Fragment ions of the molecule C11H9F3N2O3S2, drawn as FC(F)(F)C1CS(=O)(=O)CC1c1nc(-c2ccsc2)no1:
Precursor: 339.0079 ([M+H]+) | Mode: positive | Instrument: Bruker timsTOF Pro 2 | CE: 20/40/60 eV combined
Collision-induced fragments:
125.017	999	C5H5N2S+
214.998	635
196.989	537
176.982	380
148.987	320	C5H3F2OS+
120.992	260	C4H3F2S+
77.020	175	C3H3F2+
103.036	132	C5H5F2+
98.006	106
194.992	96
339.008	96	C11H10F3N2O3S2+
83.029	95
128.981	76
121.026	71	C5H4F3+
168.994	63	C5H4F3OS+
156.976	54
CCS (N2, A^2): 164.0
